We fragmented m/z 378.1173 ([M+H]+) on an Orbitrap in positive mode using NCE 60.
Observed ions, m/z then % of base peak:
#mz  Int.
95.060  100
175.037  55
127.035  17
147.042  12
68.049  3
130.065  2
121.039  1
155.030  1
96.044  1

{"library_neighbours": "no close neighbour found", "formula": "C17H14F3N5O2", "fragments": "175.037 C8H6F3O+; 127.035 C7H5F2+; 95.060 C5H7N2+"}
